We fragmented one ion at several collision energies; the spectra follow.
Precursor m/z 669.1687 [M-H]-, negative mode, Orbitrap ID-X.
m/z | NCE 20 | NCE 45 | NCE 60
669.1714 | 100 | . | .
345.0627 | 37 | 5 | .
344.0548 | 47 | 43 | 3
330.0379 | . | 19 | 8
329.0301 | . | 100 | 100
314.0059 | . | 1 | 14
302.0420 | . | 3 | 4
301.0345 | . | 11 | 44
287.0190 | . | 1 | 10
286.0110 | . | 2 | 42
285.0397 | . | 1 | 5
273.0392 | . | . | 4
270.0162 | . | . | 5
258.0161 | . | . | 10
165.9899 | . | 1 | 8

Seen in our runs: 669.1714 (C29H33O18-) tops the low-energy scan, 329.0301 (C16H9O8-) tops the high-energy scan.
FRAGMENTS	345.0627 C17H13O8-; 344.0548 C17H12O8-; 330.0379 C16H10O8-; 329.0301 C16H9O8-; 301.0345 C15H9O7-; 286.0110 C14H6O7-; 258.0161 C13H6O6-
FORMULA	C29H34O18
NP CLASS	Shikimates and Phenylpropanoids / Flavonoids
SMILES	C1(Oc2c(-c3ccc(O)c(OC)c3)oc3c(OC)c(O)cc(O)c3c2=O)OC(CO)C(O)C(O)C1OC1OC(CO)C(O)C(O)C1O
NAME	Limocitrin 3-O-sophoroside
